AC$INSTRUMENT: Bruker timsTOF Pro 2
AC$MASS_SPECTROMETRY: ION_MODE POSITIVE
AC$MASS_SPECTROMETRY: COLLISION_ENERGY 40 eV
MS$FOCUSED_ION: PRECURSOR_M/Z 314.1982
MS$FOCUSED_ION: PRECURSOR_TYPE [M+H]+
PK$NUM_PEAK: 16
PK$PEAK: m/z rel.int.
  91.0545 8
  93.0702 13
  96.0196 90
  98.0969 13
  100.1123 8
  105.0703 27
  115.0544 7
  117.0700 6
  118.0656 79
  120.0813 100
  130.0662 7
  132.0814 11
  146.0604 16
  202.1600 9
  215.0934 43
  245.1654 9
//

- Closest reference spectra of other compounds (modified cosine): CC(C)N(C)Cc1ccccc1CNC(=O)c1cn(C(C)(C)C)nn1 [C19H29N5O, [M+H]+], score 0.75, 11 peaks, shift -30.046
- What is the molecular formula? C17H23N5O
- Fragmentation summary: 215.0934 C11H11N4O+, 120.0813 C8H10N+, 118.0656 C8H8N+, 105.0703 C8H9+, 96.0196 C3H2N3O+
- Which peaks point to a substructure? 91.0545 = benzyl/tropylium
- Identify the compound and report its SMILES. O=C(NCc1ccccc1CN1CCCCCC1)c1c[nH]nn1
- Name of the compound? N-({2-[(azepan-1-yl)methyl]phenyl}methyl)-1H-1,2,3-triazole-4-carboxamide
